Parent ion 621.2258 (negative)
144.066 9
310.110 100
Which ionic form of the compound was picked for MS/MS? [2M-H]-
What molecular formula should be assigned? C15H18FNO5
Give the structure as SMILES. COc1ccc(F)cc1CC(=O)N1CCOCC1CC(=O)O
Which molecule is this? 2-{4-[2-(5-fluoro-2-methoxyphenyl)acetyl]morpholin-3-yl}acetic acid
MS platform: Bruker timsTOF Pro 2
CE: 20 eV
Collision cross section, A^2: 237.6
